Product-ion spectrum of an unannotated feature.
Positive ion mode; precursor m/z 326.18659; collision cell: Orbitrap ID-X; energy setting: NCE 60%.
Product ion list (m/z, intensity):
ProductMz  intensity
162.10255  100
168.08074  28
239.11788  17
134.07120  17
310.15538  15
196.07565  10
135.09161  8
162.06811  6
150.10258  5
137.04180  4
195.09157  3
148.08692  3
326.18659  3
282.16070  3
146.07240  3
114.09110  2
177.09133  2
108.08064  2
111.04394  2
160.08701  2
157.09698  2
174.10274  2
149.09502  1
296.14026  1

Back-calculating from [M+H]+, 326.18659 - 1.0073 yields a neutral mass of 325.1793 Da.
Candidates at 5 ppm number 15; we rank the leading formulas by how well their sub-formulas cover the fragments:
C19H23N3O2 +0.9 ppm, 95%
C16H24FN3O3 -2.6 ppm, 71%
C14H24ClN7 +3.5 ppm, 71%
C12H23N9S -1.2 ppm, 70%
C10H25FN7O2P +0.5 ppm, 42%
Only C19H23N3O2 explains m/z 177.09133, assigning it to C11H13O2+; C14H24ClN7 does not.
C19H23N3O2 accounts for the largest share of fragment intensity and is selected (+0.9 ppm, RDBE 10).
Fragment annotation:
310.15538 C18H20N3O2+, loss of CH4
162.10255 C9H12N3+, loss of C10H12O2
162.06811 C10H10O2+, loss of C9H14N3
135.09161 C8H11N2+, loss of C11H13NO2
134.07120 C7H8N3+, loss of C12H16O2
Which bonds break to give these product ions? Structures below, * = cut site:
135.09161 *c1ncnc2c1CCCC2
Answer: C19H23N3O2, COc1cc2c(cc1OC)CN(c1ncnc3c1CCCC3)CC2
